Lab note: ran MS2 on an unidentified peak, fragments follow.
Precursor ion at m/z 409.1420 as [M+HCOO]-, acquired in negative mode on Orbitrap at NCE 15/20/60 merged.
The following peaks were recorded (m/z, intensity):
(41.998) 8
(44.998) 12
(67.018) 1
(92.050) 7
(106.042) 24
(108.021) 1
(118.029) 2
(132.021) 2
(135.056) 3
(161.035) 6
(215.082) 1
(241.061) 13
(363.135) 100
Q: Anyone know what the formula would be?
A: C21H20N2O4
Q: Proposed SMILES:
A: COc1ccc(CC(=O)Nc2cccc(C(=O)NCc3ccco3)c2)cc1
Q: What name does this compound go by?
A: N-(2-furylmethyl)-3-{[(4-methoxyphenyl)acetyl]amino}benzamide
